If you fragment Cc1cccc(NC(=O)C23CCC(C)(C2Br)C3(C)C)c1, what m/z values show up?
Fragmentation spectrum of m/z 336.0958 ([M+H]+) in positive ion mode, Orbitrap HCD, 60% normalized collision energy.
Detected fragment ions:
x = [57.070,67.054,79.054,81.069,91.054,93.070,95.085,105.070,106.065,107.085,108.057,108.080,109.064,121.101,123.116,133.101,134.060,149.096,172.076];
I = [0.304,0.312,0.446,0.718,0.391,1.000,0.135,0.299,0.497,0.139,0.149,0.214,0.236,0.695,0.162,0.163,0.305,0.314,0.125];
annotation = ["C4H9+","C5H7+","C6H7+","C6H9+","C7H7+","C7H9+","C7H11+","","C7H8N+","C8H11+","","C7H10N+","","C9H13+","C9H15+","C10H13+","C8H8NO+","C10H13O+","C11H10NO+"]
